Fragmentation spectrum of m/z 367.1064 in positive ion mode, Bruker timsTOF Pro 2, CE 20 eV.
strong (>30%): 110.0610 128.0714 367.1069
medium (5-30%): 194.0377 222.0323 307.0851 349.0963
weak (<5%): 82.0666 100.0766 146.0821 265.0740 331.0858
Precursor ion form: [M+H]+. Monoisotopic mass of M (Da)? 366.0982. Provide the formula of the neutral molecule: C17H19ClN2O5. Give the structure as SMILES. O=C(O)CC1CN(C(=O)C2CCN(c3ccc(Cl)cc3)C2=O)CCO1. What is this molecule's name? 2-{4-[1-(4-chlorophenyl)-2-oxopyrrolidine-3-carbonyl]morpholin-2-yl}acetic acid.
